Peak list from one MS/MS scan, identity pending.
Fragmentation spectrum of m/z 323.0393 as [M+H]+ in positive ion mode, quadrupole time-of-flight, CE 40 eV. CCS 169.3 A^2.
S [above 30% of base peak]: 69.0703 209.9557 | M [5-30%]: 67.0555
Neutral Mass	322.0317
Precursor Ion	C14H16BrN2O2+
Fragments	209.9557 C8H5BrNO+, 69.0703 C5H9+, 67.0555 C5H7+
Formula	C14H15BrN2O2
Rdbe	8
Groups	amide, benzene ring, aryl bromide
Name	N-[(5-bromo-1,3-benzoxazol-2-yl)methyl]-1-methylcyclobutane-1-carboxamide
Smiles	CC1(C(=O)NCc2nc3cc(Br)ccc3o2)CCC1
